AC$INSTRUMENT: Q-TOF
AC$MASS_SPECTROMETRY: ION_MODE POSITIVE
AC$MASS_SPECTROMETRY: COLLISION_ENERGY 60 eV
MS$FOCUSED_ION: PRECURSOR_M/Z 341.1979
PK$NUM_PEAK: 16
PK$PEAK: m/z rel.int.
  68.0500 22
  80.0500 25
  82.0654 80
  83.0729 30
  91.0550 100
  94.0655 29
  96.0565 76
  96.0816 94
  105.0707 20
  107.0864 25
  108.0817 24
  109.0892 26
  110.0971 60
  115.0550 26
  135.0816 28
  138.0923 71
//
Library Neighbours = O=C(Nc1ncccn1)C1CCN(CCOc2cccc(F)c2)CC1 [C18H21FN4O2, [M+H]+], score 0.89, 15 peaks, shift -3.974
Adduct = [M+H]+
Formula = C19H24N4O2
Groups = amide, tertiary amine, benzene ring, piperidine, pyrimidine
Smiles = Cc1cccc(OCCN2CCC(C(=O)Nc3ncccn3)CC2)c1
Name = 1-[2-(3-methylphenoxy)ethyl]-N-(pyrimidin-2-yl)piperidine-4-carboxamide
